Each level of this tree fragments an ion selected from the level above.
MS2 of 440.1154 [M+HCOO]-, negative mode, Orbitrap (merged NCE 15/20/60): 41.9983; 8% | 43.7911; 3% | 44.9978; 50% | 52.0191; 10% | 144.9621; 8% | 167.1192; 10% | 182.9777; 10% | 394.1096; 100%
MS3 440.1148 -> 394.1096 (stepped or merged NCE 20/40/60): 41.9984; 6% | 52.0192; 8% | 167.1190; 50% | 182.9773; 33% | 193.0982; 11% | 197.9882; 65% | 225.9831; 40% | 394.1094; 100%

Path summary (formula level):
C20H24Cl2N3O4- -(CH2O2)-> C19H22Cl2N3O2-
Question: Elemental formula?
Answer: C19H23Cl2N3O2
Question: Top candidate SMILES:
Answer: O=C1CC(C2CCCCN2C(=O)NC2CCc3c2ccc(Cl)c3Cl)CN1
